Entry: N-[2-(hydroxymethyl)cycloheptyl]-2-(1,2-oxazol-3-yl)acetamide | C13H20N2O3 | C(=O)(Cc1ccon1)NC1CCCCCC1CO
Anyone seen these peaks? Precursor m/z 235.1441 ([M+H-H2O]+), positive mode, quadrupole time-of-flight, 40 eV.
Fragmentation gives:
productMz = 67.0543, i = 49, id = C5H7+
productMz = 79.0545, i = 10, id = C6H7+
productMz = 81.0700, i = 35, id = C6H9+
productMz = 82.0289, i = 61, id = C4H4NO+
productMz = 109.0399, i = 100, id = C5H5N2O+
productMz = 109.1014, i = 57, id = C8H13+
productMz = 110.0237, i = 55, id = C5H4NO2+
productMz = 126.1284, i = 43, id = C8H16N+
